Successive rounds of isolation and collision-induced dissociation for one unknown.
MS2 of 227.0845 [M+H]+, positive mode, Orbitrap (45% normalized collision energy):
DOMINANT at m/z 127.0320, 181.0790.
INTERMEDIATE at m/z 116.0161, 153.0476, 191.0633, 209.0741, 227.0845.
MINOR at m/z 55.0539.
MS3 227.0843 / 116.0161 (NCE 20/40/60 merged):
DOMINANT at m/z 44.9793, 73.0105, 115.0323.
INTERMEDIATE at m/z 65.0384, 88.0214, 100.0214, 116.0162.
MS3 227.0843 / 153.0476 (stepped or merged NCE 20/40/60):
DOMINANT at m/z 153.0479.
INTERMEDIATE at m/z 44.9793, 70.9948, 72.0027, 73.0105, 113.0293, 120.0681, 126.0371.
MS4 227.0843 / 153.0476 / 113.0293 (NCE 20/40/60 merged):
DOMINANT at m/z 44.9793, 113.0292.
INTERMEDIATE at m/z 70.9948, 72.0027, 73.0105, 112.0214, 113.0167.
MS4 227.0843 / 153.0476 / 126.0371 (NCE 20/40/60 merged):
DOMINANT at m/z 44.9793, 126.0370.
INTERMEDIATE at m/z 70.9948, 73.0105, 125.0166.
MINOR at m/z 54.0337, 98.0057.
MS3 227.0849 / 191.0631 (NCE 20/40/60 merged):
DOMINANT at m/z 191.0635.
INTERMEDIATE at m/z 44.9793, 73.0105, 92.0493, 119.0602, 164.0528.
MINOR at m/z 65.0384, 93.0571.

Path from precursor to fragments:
C10H15N2O2S+, minus C3H6O2 gives C7H9N2S+, minus C2H2N gives C5H7NS+
C10H15N2O2S+, minus C3H6O2 gives C7H9N2S+, minus CHN gives C6H8NS+
C10H15N2O2S+, minus H4O2 gives C10H11N2S+
1. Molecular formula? C10H14N2O2S
2. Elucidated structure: Cc1csc(N2CCC(C(=O)O)CC2)n1
